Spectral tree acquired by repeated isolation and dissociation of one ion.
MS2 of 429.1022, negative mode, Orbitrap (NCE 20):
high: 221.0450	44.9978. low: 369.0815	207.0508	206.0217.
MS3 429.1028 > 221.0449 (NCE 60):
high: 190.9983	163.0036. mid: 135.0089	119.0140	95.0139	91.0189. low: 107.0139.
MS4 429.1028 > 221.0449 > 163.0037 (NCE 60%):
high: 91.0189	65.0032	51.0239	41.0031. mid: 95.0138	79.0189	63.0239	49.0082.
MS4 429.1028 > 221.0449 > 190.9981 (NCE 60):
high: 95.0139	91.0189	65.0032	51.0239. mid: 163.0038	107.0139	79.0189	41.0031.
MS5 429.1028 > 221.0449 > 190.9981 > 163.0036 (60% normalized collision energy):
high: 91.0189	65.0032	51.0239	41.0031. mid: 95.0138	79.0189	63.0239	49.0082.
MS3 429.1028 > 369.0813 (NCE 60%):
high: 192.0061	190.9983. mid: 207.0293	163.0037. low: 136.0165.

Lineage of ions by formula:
C18H21O12- -(C7H12O7)-> C11H9O5- -(C3H6O)-> C8H3O4-
C18H21O12- -(C7H12O7)-> C11H9O5- -(C2H6)-> C9H3O5- -(CO)-> C8H3O4-
C18H21O12- -(C2H4O2)-> C16H17O10-
Ion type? [M+HCOO]-. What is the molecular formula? C17H20O10. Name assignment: 6,7-dimethoxy-8-[(2S,3R,4S,5S,6R)-3,4,5-trihydroxy-6-(hydroxymethyl)oxan-2-yl]oxychromen-2-one. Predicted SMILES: C1(Oc2c(OC)c(OC)cc3ccc(=O)oc23)OC(CO)C(O)C(O)C1O. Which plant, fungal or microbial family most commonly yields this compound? Chenopodiaceae.
